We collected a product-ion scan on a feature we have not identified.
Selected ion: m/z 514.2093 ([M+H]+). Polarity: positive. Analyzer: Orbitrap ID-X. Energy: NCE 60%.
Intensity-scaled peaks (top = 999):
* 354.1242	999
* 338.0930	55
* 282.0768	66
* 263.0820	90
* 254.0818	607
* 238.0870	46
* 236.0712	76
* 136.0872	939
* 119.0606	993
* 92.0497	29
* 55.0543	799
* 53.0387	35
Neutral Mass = 513.2012
Precursor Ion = C28H28N5O5+
Fragments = 354.1242 C22H16N3O2+, 254.0818 C15H12NO3+, 136.0872 C7H10N3+, 119.0606 C7H7N2+, 55.0543 C4H7+
Formula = C28H27N5O5
Rdbe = 18
Class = Benzene and substituted derivatives / Anilides
Groups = carboxylic acid; amide; methoxy; benzene ring; pyridine
Smiles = C=Cc1cc(C(=O)Nc2ccc(C(=N)N)cc2)c(-c2ccc(C(=O)NCC3CC3)nc2C(=O)O)cc1OC
Name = Avoralstat
